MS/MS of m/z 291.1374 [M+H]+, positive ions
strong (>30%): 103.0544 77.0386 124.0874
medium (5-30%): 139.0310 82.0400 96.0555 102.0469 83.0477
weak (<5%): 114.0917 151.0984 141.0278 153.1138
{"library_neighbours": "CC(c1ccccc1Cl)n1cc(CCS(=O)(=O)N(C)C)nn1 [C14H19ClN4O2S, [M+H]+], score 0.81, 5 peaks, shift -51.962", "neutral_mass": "290.1298", "formula": "C15H19ClN4", "fragments": "139.0310 C8H8Cl+; 124.0874 C6H10N3+; 103.0544 C8H7+; 102.0469 C8H6+; 96.0555 C4H6N3+; 83.0477 C3H5N3+; 82.0400 C3H4N3+; 77.0386 C6H5+", "rdbe": "8", "smiles": "CC(c1ccc(Cl)cc1)N1CCCC(c2nnc[nH]2)C1", "instrument": "Bruker timsTOF Pro 2", "collision_energy": "60 eV", "ccs": "169.8"}
